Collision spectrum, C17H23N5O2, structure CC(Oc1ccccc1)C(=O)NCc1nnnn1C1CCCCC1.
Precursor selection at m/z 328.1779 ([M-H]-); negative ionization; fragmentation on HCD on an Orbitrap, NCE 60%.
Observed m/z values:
41.0140 9
42.0092 19
92.0499 2
93.0339 100 C6H5O-
123.0920 99
